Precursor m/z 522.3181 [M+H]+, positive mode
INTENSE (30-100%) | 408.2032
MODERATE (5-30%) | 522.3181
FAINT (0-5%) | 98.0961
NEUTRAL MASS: 521.3114
FORMULA: C28H39N7O3
CLASS: Pteridines and derivatives
SMILES: CCC1C(=O)N(C)c2cnc(Nc3ccc(C(=O)NC4CCN(C)CC4)cc3OC)nc2N1C1CCCC1
INSTRUMENT: Orbitrap ID-X
COLLISION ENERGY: 30% (normalized)
